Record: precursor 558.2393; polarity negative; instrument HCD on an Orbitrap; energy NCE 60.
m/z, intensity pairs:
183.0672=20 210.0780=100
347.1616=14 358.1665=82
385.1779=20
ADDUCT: [M+Cl]-
NEUTRAL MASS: 523.2696
FORMULA: C30H33N7O2
FRAGMENTS: 385.1779 C22H21N6O-; 347.1616 C19H19N6O-; 210.0780 C11H8N5-; 183.0672 C10H7N4-
NAME: Discontinued See A191400
SMILES: c1ccc(C(=O)Nc2ccc(C(C)C)c(C)c2)cc1-c1nn(C2CCCN(C(=O)C=C)C2)c2ncnc(N)c12
